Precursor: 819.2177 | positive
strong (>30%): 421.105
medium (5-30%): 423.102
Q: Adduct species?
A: [2M+Na]+
Q: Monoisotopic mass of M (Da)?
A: 398.1146
Q: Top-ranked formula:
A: C20H19ClN4O3
Q: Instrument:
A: Bruker timsTOF Pro 2
Q: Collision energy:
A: stepped 20/40/60 eV
Q: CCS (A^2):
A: 269.1
